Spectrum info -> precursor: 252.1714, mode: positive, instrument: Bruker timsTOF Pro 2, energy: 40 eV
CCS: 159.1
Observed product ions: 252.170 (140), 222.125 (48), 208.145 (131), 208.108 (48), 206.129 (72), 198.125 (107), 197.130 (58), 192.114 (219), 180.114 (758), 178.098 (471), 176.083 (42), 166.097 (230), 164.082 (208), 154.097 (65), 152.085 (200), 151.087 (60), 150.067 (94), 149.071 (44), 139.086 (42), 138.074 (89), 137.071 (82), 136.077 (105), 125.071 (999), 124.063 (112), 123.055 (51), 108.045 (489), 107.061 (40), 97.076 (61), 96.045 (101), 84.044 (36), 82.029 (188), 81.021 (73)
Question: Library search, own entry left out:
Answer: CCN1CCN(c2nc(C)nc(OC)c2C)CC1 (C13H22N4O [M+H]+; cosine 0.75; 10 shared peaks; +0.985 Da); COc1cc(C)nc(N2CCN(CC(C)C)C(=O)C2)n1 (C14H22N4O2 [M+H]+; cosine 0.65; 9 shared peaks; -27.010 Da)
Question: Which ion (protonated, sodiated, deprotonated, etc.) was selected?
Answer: [M+H]+
Question: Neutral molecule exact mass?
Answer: 251.1634
Question: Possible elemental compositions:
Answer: C10H22FN3O3 (-1.6 ppm), C13H21N3O2 (+3.0 ppm), C11H26NO3P (-3.6 ppm), C12H26ClNO2 (-4.3 ppm), C8H22ClN7 (+6.4 ppm)
Question: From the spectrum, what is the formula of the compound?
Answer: C13H21N3O2
Question: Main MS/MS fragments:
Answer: 180.114 C9H14N3O+; 178.098 C9H12N3O+; 166.097 C8H12N3O+; 125.071 C6H9N2O+; 108.045 C6H6NO+
Question: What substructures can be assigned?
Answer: methoxy; morpholine; pyrimidine
Question: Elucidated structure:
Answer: C1COC(CC)CN1c1nc(C)nc(OC)c1C
